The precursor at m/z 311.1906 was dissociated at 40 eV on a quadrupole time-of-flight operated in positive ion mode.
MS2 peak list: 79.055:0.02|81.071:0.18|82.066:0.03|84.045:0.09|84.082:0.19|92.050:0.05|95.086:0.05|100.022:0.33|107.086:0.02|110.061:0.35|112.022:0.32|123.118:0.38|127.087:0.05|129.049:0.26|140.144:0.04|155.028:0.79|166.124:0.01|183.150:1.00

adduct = [M+H]+
formula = C15H26N4OS
smiles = CC1(C)CC(NC(=O)NCCc2nccs2)CC(C)(C)N1
